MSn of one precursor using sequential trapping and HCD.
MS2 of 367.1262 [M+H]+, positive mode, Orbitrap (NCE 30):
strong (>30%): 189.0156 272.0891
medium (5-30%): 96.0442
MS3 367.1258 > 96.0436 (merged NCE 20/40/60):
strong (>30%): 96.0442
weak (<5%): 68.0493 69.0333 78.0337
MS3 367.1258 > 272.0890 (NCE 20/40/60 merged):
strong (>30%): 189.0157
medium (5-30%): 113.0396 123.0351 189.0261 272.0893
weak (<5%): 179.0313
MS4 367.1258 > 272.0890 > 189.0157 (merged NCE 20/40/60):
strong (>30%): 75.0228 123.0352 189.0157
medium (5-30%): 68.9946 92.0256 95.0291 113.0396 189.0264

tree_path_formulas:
C18H18F3N2O3+ -(C13H12F3NO2)-> C5H6NO+
C18H18F3N2O3+ -(C5H5NO)-> C13H13F3NO2+ -(C5H9N)-> C8H4F3O2+
formula: C18H17F3N2O3
smiles: FC(F)(F)Oc1ccc(C(=O)N2CCCC(Oc3ccncc3)C2)cc1
